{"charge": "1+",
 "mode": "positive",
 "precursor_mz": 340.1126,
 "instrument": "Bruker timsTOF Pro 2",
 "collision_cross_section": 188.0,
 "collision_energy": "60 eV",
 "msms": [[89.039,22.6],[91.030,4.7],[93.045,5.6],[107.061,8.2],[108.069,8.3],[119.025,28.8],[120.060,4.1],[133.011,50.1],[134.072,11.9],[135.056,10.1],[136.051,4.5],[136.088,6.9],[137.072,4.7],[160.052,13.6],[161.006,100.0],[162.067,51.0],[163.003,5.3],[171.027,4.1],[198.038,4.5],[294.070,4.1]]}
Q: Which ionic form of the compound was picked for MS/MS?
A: [M+H]+
Q: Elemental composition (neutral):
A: C18H17N3O2S
Q: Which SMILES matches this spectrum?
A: O=C(Nc1ccc(N2CCOCC2)nc1)c1cc2ccccc2s1
Q: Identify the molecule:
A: N-[6-(morpholin-4-yl)pyridin-3-yl]-1-benzothiophene-2-carboxamide
